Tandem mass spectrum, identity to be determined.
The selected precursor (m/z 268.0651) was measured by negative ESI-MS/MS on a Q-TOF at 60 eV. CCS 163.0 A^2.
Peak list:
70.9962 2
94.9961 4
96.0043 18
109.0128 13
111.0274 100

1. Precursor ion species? [M-H]-
2. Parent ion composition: C12H14NO4S-
3. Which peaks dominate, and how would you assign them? 111.0274 C6H7S-, 109.0128 C6H5S-, 96.0043 C5H4S-, 94.9961 C5H3S-
4. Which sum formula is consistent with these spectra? C12H15NO4S
5. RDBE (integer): 6
6. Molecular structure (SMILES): Cc1cc(C(=O)N2CCOCC2C(=O)O)c(C)s1
